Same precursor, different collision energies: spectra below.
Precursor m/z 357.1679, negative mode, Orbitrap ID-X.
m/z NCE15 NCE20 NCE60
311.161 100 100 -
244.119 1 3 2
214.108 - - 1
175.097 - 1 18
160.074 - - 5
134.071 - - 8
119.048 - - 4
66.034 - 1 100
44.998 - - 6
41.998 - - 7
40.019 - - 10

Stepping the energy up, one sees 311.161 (C16H19N6O-) lose its lead to 66.034 (C4H4N-).
- PRECURSOR_TYPE: [M+HCOO]-
- Which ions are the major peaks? 311.161 C16H19N6O-, 175.097 C9H11N4-, 66.034 C4H4N-
- Neutral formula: C16H20N6O
- Suggested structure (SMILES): Cc1nn(C)c(C)c1-c1cc(C(=O)NCCn2cccc2)[nH]n1
